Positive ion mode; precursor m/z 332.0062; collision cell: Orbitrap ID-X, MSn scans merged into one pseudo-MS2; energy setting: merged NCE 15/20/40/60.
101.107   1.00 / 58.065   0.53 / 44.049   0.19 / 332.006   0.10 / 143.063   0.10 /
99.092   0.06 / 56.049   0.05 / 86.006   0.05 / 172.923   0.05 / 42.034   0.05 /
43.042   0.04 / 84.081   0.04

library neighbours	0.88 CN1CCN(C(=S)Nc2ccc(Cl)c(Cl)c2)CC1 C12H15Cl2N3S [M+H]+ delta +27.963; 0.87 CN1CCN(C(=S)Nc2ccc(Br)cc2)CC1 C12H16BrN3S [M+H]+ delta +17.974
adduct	[M+H]+
formula	C11H14BrN3O2S
smiles	CN1CCN(C(=S)NC(=O)c2ccc(Br)o2)CC1
